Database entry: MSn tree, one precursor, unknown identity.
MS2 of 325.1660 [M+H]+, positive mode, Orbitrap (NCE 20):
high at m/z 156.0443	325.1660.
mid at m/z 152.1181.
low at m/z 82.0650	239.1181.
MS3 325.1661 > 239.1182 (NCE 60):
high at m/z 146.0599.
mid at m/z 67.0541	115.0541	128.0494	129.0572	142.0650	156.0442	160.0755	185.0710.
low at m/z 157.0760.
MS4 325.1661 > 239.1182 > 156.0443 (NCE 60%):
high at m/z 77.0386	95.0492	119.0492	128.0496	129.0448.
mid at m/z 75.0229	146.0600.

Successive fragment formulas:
C18H21N4O2+ -(C3H6N2O)-> C15H15N2O+ -(C5H9N)-> C10H6NO+
formula	C18H20N4O2
smiles	O=C(c1cncc2ccccc12)N1CCC(N2CCNC2=O)CC1
